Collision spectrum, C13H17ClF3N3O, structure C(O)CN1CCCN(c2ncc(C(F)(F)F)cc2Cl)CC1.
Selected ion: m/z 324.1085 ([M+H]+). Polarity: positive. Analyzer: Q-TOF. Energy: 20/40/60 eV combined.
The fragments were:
LARGE [over 30%]	324.109 [C13H18ClF3N3O+], 209.009 [C7H5ClF3N2+], 237.040 [C9H9ClF3N2+]
MEDIUM [5 to 30%]	223.025 [C8H7ClF3N2+], 102.092 [C5H12NO+], 179.983 [C6H2ClF3N+], 146.022 [C6H3F3N+]
SMALL [up to 5%]	100.076 [C5H10NO+], 181.998 [C6H4ClF3N+], 196.014, 173.033 [C7H4F3N2+], 74.060 [C3H8NO+]
Collision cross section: 167.2
